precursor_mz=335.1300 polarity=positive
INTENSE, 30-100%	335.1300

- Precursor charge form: [M+H]+
- What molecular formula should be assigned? C19H15FN4O
- Which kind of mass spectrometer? Orbitrap ID-X
- CE: NCE 20
